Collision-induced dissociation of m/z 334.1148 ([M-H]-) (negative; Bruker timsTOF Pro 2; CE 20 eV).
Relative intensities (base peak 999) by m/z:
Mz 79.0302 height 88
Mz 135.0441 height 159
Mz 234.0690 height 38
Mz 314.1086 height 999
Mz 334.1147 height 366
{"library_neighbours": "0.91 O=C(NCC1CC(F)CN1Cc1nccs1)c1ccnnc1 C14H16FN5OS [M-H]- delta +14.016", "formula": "C15H18FN5OS", "fragments": "314.1086 C15H16N5OS-; 234.0690 C11H12N3OS-; 135.0441 C6H5N3O-; 79.0302 C4H3N2-", "neutral_losses": "FH (hydrogen fluoride) to 314.1086", "smiles": "Cc1nc(CN2CC(F)CC2CNC(=O)c2ccnnc2)cs1", "name": "N-{[(2S,4S)-4-fluoro-1-[(2-methyl-1,3-thiazol-4-yl)methyl]pyrrolidin-2-yl]methyl}pyridazine-4-carboxamide"}
